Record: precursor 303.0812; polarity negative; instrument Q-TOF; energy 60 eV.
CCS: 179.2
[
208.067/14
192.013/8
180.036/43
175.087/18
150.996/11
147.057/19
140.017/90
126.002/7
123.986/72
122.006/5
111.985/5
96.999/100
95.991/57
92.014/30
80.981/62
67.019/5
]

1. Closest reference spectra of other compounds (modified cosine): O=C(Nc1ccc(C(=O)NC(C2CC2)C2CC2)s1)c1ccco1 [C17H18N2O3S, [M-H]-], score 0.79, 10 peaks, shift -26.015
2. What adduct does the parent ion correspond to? [M-H]-
3. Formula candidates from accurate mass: C15H16N2O3S (+1.0 ppm), C12H20ClF3OS (+3.1 ppm), C9H19Cl2FN4O2 (+5.2 ppm), C13H15F3N2OS (+9.1 ppm); 60 CHNOPSFCl formulas within 10 ppm
4. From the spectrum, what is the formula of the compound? C15H16N2O3S
5. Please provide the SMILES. O=C(Nc1ccc(C(=O)NCC2CCC2)s1)c1ccco1
